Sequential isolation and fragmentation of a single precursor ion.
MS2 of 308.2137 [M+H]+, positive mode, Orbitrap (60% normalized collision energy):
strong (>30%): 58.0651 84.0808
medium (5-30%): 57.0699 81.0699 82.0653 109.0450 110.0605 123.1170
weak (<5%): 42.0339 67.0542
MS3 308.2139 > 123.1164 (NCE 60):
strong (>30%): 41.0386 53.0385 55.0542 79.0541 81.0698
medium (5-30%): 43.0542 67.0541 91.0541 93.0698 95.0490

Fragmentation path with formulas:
C17H27FN3O+ -(C8H12FN3O)-> C9H15+
formula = C17H26FN3O
smiles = O=C(NCc1cccc(F)c1)NC1CC(C)(C)NC(C)(C)C1
